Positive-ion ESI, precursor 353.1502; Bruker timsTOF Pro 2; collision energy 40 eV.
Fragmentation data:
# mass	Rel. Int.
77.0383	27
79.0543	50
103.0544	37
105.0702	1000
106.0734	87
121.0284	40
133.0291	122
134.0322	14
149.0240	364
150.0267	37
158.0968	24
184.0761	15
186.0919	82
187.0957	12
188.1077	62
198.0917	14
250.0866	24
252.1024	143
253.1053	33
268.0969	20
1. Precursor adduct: [M+H]+
2. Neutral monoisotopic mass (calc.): 352.1423
3. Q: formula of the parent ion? C20H21N2O4+
4. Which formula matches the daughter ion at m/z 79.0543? C6H7+
5. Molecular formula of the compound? C20H20N2O4
6. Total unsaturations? 12
7. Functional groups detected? carboxylic acid, amide, lactam, benzene ring
8. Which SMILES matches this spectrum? c1ccc(CNC(=O)c2cccc(C(=O)O)c2)cc1CN1CCCC1=O
